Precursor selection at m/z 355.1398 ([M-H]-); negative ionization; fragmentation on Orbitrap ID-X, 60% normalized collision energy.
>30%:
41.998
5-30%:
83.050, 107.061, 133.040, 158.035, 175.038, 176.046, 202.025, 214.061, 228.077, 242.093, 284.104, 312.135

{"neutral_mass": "356.1485", "fragments": "312.135 C17H18N3O3-, 284.104 C15H14N3O3-, 202.025 C9H4N3O3-, 176.046 C8H6N3O2-, 175.038 C8H5N3O2-, 158.035 C8H4N3O-, 83.050 C5H7O-, 41.998 CNO-", "formula": "C18H20N4O4", "rdbe": "11", "groups": "amide, pyridine, pyrimidine", "smiles": "Cc1cc(C(=O)NC2C3CCOC3C23CCC3)nc2[nH]c(=O)[nH]c(=O)c12"}
